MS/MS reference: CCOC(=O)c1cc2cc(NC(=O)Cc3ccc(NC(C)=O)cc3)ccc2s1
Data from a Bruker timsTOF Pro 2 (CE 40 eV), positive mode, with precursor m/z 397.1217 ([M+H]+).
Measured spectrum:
strong (>30%): 106.066 150.038 351.080
medium (5-30%): 148.022 148.077 149.030 176.017 194.027 222.058 309.070
Collision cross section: 188.6
